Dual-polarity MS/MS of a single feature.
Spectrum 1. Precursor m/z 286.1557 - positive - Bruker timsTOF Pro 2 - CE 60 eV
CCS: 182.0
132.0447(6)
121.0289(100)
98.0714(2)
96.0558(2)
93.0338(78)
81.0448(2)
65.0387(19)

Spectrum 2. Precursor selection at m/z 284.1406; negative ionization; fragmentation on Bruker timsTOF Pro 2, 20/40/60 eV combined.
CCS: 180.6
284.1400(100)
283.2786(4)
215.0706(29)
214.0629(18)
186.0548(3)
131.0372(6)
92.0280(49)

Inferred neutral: 285.1484 from 286.1557 as [M+H]+, 285.1479 from 284.1406 as [M-H]-
FORMULA	C16H19N3O2
FRAGMENTS	from the [M-H]- precursor, 215.0706 C11H9N3O2-, 214.0629 C11H8N3O2-, 131.0372 C8H5NO-
SMILES	Cn1cc(NC(=O)c2ccc(OC3CCCC3)cc2)cn1
